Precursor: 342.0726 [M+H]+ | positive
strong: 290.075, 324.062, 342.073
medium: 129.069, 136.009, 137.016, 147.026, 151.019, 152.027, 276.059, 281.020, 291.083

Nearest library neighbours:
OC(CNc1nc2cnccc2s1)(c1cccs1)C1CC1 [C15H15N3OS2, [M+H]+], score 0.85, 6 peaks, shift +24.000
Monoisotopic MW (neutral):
341.0657
Based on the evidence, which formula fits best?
C17H15N3OS2
SMILES:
CC(O)(CNc1nc2cnccc2s1)c1cc2ccccc2s1
Which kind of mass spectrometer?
Orbitrap ID-X
CE:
NCE 20/30/60 merged
